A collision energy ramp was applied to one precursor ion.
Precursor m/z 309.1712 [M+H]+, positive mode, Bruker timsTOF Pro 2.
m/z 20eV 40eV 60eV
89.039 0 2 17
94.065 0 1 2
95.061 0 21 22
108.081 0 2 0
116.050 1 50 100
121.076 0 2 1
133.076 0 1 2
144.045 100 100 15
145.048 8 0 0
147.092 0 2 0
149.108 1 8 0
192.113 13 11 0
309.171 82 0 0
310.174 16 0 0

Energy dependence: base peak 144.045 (C9H6NO+) at low CE -> 116.050 (C8H6N+) at high CE.
Q: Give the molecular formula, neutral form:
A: C18H20N4O
Q: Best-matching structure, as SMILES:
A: Cn1cc(CC2CCN(C(=O)c3cccc4[nH]ccc34)C2)cn1
Q: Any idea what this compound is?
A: 4-{3-[(1-methyl-1H-pyrazol-4-yl)methyl]pyrrolidine-1-carbonyl}-1H-indole
